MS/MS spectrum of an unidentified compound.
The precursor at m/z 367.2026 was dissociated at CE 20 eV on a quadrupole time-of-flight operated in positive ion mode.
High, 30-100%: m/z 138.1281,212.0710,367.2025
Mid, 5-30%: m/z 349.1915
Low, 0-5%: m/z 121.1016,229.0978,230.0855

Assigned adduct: [M+H]+. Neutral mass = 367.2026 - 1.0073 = 366.1953 Da.
Against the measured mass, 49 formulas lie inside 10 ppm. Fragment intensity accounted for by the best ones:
C22H26N2O3 +2.7 ppm, 98%
C12H24F2N8O3 +3.8 ppm, 98%
C16H27N6O2P +5.5 ppm, 40%
Result: C22H26N2O3 (+2.7 ppm, RDBE 11). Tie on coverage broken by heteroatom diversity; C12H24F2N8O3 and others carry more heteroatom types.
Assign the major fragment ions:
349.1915 C22H25N2O2+, loss of water (H2O)
229.0978 C13H13N2O2+, loss of C9H14O
212.0710 C13H10NO2+, loss of C9H17NO
138.1281 C9H16N+, loss of C13H11NO3
Here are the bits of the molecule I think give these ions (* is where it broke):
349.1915 *C1CCN(C(=O)c2cccc(OCc3cccnc3)c2)C2CCCCC12
229.0978 *N(*)C(=O)c1cccc(OCc2cccnc2)c1
212.0710 *C(=O)c1cccc(OCc2cccnc2)c1
138.1281 *C1CCN(*)C2CCCCC12
Note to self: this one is O=C(c1cccc(OCc2cccnc2)c1)N1CCC(O)C2CCCCC21, C22H26N2O3.
